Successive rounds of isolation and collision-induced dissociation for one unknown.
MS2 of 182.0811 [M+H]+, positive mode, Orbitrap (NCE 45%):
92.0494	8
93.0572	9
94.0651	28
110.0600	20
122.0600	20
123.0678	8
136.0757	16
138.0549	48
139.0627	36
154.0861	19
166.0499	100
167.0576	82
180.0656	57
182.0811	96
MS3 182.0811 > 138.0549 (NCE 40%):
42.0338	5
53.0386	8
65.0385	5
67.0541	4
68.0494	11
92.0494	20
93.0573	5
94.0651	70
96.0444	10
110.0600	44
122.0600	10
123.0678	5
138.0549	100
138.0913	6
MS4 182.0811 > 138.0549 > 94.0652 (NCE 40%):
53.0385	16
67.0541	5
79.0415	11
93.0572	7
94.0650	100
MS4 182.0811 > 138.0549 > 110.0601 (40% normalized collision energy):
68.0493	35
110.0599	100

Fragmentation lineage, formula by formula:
C9H12NO3+ -(C2H4O)-> C7H8NO2+ -(CO2)-> C6H8N+
C9H12NO3+ -(C2H4O)-> C7H8NO2+ -(CO)-> C6H8NO+
What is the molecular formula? C9H11NO3
Resolved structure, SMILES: CCc1cc(C(=O)O)cn(C)c1=O
